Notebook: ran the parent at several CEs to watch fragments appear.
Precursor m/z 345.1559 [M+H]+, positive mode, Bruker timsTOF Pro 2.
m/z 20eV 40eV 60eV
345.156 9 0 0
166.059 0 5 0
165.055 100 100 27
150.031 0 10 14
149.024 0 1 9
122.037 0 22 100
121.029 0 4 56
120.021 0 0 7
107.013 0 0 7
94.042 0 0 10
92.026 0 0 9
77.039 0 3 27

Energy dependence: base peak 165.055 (C9H9O3+) at low CE -> 122.037 (C5H4N3O+) at high CE.
MS2 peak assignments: 165.055 C9H9O3+; 122.037 C5H4N3O+; 121.029 C7H5O2+; 94.042 C4H4N3+; 77.039 C6H5+. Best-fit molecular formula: C17H20N4O4. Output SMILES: COc1cccc(C(=O)N2CCN(c3cc(O)ncn3)CC2)c1OC.
